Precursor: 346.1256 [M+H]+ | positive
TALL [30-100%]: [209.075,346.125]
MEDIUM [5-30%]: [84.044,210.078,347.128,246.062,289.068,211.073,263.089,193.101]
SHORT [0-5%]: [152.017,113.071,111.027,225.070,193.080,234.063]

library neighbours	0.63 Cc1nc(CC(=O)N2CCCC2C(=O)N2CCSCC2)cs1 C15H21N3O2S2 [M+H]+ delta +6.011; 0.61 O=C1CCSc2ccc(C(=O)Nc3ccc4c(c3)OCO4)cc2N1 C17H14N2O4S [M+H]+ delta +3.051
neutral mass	345.1181
candidate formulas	C14H23N3O3S2 (+0.7 ppm), C15H16FN7S (+3.3 ppm), C12H28NO4PS2 (-4.1 ppm), C19H20FNO2S (-4.5 ppm), C10H21ClFN5O5 (-9.3 ppm); 68 CHNOPSFCl formulas within 10 ppm
formula	C14H23N3O3S2
precursor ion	C14H24N3O3S2+
fragments	289.068 C11H17N2O3S2+; 263.089 C10H19N2O2S2+; 246.062 C10H16NO2S2+; 209.075 C10H13N2OS+; 84.044 C4H6NO+
name	N-{2-[5-(diethylsulfamoyl)thiophen-2-yl]ethyl}azetidine-1-carboxamide
smiles	CCN(CC)S(=O)(=O)c1ccc(CCNC(=O)N2CCC2)s1
instrument	Bruker timsTOF Pro 2
collision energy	20 eV
ccs	172.1
